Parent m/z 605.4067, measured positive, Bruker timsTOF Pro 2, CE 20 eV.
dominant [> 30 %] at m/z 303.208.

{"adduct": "[2M+H]+", "formula": "C18H26N2O2"}
